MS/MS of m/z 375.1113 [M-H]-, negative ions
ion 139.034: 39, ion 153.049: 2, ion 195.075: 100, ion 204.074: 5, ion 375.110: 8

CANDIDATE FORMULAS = C21H12N8 (+0.2 ppm), C15H19F3N4O2S (+1.3 ppm), C11H23Cl2FN6O3 (-1.8 ppm), C15H25ClN4OS2 (+7.3 ppm), C10H26ClN6O3PS (-7.3 ppm); 131 CHNOPSFCl formulas within 10 ppm
FORMULA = C15H19F3N4O2S
FRAGMENTS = 195.075 C7H10F3N2O-, 139.034 C6H7N2S-
SMILES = C1CCC(C(=O)NCC(F)(F)F)N1C(=O)CSc1nc(C)cc(C)n1
NAME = 1-{2-[(4,6-dimethylpyrimidin-2-yl)sulfanyl]acetyl}-N-(2,2,2-trifluoroethyl)pyrrolidine-2-carboxamide
INSTRUMENT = Bruker timsTOF Pro 2
COLLISION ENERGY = 20 eV
CCS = 184.3
